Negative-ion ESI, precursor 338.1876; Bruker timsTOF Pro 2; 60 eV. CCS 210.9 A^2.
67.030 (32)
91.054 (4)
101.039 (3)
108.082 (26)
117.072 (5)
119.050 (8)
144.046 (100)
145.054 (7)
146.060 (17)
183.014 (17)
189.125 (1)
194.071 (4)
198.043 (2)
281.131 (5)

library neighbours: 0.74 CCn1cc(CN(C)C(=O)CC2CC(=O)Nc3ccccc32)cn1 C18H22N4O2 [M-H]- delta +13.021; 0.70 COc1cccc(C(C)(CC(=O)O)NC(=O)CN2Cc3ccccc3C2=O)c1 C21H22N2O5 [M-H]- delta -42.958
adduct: [M-H]-
neutral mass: 339.1947
formula: C20H25N3O2
smiles: CCOc1ccc(C2CC2NC(=O)c2ccnn2C2CCCC2)cc1
